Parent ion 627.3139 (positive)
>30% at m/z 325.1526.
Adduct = [2M+Na]+
Formula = C17H22N2O3
Precursor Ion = C34H44N4NaO6+
Instrument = Bruker timsTOF Pro 2
Collision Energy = 20/40/60 eV combined
Ccs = 238.0
